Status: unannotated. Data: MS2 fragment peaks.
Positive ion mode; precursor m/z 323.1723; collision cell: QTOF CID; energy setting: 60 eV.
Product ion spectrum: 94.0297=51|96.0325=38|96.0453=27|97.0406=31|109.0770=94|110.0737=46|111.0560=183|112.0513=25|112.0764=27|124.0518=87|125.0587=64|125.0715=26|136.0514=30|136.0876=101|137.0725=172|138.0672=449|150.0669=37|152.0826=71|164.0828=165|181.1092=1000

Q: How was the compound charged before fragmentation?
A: [M+H]+
Q: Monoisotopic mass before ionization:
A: 322.1641
Q: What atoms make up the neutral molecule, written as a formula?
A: C15H22N4O4
Q: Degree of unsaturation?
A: 7
Q: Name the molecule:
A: 3-[4-(6-ethoxypyrimidin-4-yl)piperazin-1-yl]oxolane-3-carboxylic acid
Q: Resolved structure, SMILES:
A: CCOc1cc(N2CCN(C3(C(=O)O)CCOC3)CC2)ncn1
